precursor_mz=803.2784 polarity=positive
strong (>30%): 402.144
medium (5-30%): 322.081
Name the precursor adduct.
[2M+H]+
Anyone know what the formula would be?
C21H18F3N3O2
Structure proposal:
CC12CC(CN1C(=O)c1cc(-c3cccc(C(F)(F)F)c3)nc3onc(C)c13)C2
Instrument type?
Bruker timsTOF Pro 2
CE:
40 eV
CCS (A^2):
262.6
